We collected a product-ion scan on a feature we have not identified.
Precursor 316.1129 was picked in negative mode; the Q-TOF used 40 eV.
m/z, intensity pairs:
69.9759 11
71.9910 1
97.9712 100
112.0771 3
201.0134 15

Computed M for [M-H]-: 316.1129 + 1.0073 = 317.1202
Entry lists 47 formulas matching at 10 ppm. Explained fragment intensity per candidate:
C16H19N3O2S +1.2 ppm, 100%
C13H20FN3O3S -2.4 ppm, 100%
C11H20ClN7S +3.9 ppm, 100%
C14H24NO3PS -4.0 ppm, 100%
Although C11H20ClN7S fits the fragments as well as C16H19N3O2S does, the formula is C16H19N3O2S (+1.2 ppm, RDBE 9).
Fragment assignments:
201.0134 C10H5N2OS-, loss of C6H13NO
112.0771 C6H10NO-, loss of C10H8N2OS
The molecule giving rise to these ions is O=C(Nc1csnc1-c1ccccc1)N1CCC(CO)CC1 (C16H19N3O2S).
